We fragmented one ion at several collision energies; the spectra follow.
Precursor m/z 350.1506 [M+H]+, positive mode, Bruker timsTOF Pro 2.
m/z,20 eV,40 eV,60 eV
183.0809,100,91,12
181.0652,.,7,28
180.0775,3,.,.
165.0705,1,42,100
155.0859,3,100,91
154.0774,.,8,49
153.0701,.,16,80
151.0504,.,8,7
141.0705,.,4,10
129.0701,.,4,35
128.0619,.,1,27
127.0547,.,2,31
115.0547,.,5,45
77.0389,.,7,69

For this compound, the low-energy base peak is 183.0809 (C13H11O+) and the high-energy base peak is 165.0705 (C13H9+).
Fragments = 183.0809 C13H11O+; 181.0652 C13H9O+; 165.0705 C13H9+; 155.0859 C12H11+; 154.0774 C12H10+; 153.0701 C12H9+; 77.0389 C6H5+
Formula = C20H19N3O3
Smiles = c1ccccc1Oc1ccccc1CNC(=O)c1c(C)c(C)n[nH]c1=O
Name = 5,6-dimethyl-3-oxo-N-[(2-phenoxyphenyl)methyl]-2,3-dihydropyridazine-4-carboxamide
